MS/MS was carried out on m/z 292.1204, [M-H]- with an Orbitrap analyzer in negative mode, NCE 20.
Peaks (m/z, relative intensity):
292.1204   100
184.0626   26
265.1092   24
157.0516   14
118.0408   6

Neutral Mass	293.1277
Candidate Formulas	C16H15N5O (+0.1 ppm), C12H20FNO6 (+0.7 ppm), C10H20ClF4N3 (-1.7 ppm); 11 CHNOPSFCl formulas within 5 ppm
Formula	C16H15N5O
Groups	amide, nitrile, pyridine, pyrazole
Smiles	c1(-n2cc(NC(=O)C3=C(C)CCC3)cn2)ncccc1C#N
